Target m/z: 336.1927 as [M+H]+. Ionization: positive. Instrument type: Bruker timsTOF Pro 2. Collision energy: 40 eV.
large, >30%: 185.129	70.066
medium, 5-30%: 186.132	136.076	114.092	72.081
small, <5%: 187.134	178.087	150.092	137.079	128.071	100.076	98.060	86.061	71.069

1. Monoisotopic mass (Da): 335.1845
2. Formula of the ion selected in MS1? C17H26N3O4+
3. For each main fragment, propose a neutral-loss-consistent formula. 185.129 C9H17N2O2+, 150.092 C9H12NO+, 136.076 C8H10NO+, 114.092 C6H12NO+, 100.076 C5H10NO+, 72.081 C4H10N+, 70.066 C4H8N+
4. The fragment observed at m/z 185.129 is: C9H17N2O2+
5. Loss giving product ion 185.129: C8H9NO2
6. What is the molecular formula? C17H25N3O4
7. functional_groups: amide, methoxy, tertiary amine, benzene ring, morpholine
8. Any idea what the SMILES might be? COc1cccc(NC(=O)C(C)N(C)CC(=O)N2CCOCC2)c1
